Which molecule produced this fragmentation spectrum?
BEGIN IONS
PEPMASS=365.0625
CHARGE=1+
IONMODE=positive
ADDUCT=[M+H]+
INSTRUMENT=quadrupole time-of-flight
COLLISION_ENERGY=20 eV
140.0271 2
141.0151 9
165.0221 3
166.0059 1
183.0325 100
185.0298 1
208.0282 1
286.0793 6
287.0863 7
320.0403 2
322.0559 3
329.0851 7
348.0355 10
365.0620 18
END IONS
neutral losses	H3N (ammonia) to 348.0355, ClH (hydrogen chloride) to 329.0851
formula	C16H11ClF2N4O2
smiles	NC(=O)c1ccc(NCc2noc(-c3ccc(F)cc3F)n2)cc1Cl
name	2-chloro-4-({[5-(2,4-difluorophenyl)-1,2,4-oxadiazol-3-yl]methyl}amino)benzamide
